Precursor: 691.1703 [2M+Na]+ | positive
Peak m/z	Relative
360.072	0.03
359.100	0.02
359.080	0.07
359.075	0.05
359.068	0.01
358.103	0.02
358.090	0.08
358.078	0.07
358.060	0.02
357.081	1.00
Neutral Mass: 334.0922
Formula: C15H18N4OS2
Fragments: 357.081 C15H18N4NaOS2+
Instrument: Bruker timsTOF Pro 2
Collision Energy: 40 eV
